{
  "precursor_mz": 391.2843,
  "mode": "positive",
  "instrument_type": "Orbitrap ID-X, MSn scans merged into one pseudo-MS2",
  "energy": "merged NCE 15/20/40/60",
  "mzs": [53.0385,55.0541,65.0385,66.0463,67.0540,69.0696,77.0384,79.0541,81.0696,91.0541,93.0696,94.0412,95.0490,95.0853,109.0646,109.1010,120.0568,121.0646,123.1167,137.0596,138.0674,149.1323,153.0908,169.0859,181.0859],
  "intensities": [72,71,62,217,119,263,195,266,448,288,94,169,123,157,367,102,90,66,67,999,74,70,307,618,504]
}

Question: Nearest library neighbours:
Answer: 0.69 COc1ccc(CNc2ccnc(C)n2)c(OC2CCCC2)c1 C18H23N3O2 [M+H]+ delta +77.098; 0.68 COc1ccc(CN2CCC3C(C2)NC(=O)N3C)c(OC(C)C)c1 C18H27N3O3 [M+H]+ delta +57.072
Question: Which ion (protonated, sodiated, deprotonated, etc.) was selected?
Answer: [M+H]+
Question: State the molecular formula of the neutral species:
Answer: C24H38O4
Question: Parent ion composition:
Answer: C24H39O4+
Question: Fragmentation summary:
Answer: 181.0859 C10H13O3+, 169.0859 C9H13O3+, 137.0596 C8H9O2+
Question: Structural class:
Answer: Lipids and lipid-like molecules / Prenol lipids
Question: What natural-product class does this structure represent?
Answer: Terpenoids; Meroterpenoids; Prenyl quinone meroterpenoids
Question: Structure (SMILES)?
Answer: COC1=C(OC)C(O)C(CC=C(C)CCC=C(C)CCC=C(C)C)C(C)C1=O
Question: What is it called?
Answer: antroquinonol
